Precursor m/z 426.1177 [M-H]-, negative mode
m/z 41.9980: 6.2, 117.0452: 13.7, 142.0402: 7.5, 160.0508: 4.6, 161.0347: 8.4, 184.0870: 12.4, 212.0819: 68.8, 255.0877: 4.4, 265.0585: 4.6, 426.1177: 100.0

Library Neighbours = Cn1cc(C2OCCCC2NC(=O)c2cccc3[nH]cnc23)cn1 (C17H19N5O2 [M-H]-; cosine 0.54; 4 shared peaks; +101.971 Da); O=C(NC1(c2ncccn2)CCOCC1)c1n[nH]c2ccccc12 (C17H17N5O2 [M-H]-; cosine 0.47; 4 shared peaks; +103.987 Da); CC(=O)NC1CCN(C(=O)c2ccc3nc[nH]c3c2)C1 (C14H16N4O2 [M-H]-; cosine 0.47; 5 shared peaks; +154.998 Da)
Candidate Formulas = C18H29Cl2FNO3P (+0.8 ppm), C11H22F4N5O6P (+1.4 ppm), C21H16F3N5O2 (-1.5 ppm), C23H20ClF2N3O (-3.1 ppm), C20H22N5O2PS (+4.2 ppm); 106 CHNOPSFCl formulas within 5 ppm
Formula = C21H16F3N5O2
Fragments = 212.0819 C12H10N3O-; 184.0870 C11H10N3-; 117.0452 C7H5N2-
Diagnostic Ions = 41.9980 = cyanate
Rdbe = 15
Groups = amide, benzene ring, pyrrolidine, pyrazole, trifluoromethyl
Smiles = O=C(c1n[nH]c2ccccc12)N1CCCC1c1nc(-c2cccc(C(F)(F)F)c2)no1
Name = 3-(2-{3-[3-(TRIFLUOROMETHYL)PHENYL]-1,2,4-OXADIAZOL-5-YL}PYRROLIDINE-1-CARBONYL)-1H-INDAZOLE
Instrument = Orbitrap ID-X
Collision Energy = NCE 20
